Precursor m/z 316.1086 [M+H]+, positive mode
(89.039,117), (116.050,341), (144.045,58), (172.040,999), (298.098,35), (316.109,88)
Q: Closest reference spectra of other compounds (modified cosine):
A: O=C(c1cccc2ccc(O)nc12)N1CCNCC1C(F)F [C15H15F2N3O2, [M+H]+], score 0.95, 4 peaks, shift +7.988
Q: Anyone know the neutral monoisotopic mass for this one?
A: 315.1008
Q: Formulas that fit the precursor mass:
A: C19H13N3O2 (+1.7 ppm), C11H23ClNO5P (+3.4 ppm), C9H14FN9OS (-4.1 ppm); 51 CHNOPSFCl formulas within 10 ppm
Q: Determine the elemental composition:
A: C19H13N3O2
Q: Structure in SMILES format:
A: O=C(Nc1cccc2cccnc12)c1cccc2ccc(O)nc12
Q: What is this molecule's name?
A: 2-hydroxy-N-(quinolin-8-yl)quinoline-8-carboxamide
Q: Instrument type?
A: Bruker timsTOF Pro 2
Q: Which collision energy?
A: 20/40/60 eV combined
Q: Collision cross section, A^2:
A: 169.0
